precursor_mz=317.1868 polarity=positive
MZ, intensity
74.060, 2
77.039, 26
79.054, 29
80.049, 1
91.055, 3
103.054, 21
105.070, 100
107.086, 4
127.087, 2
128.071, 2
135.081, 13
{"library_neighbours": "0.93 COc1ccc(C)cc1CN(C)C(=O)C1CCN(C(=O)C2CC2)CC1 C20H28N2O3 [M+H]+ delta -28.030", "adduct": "[M+H]+", "formula": "C18H24N2O3", "precursor_ion": "C18H25N2O3+", "fragments": "135.081 C9H11O+; 105.070 C8H9+; 103.054 C8H7+; 79.054 C6H7+; 77.039 C6H5+", "smiles": "COc1ccc(C)cc1CC(=O)N1CC(NC(=O)C2CCC2)C1", "instrument": "Bruker timsTOF Pro 2", "collision_energy": "60 eV", "ccs": "179.1"}
